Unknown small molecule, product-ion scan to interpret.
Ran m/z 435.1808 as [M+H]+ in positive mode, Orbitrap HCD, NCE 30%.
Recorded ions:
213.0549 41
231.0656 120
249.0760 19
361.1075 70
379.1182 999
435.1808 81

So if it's [M+H]+, the molecule itself is 435.1808 - 1.0073 = 434.1735 Da.
5 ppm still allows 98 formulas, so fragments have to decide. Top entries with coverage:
C17H28F2N6OS2 +0.3 ppm, 100%
C26H26O6 +1.3 ppm, 100%
C24H28F2O3S +1.8 ppm, 100%
Result: C26H26O6 (+1.3 ppm, RDBE 14). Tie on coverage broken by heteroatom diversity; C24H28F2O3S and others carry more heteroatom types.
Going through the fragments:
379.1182 C22H19O6+, loss of butene (C4H8)
361.1075 C22H17O5+, loss of C4H10O
213.0549 C13H9O3+, loss of C13H18O3
Likely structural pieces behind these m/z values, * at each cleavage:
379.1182 *Cc1c2c(c(O)c3c(=O)c(-c4ccc(O)cc4OC)coc13)C=CC(C)(C)O2
Which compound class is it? Isoflavans
Note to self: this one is COc1cc(O)ccc1-c1coc2c(CC=C(C)C)c3c(c(O)c2c1=O)C=CC(C)(C)O3, C26H26O6.
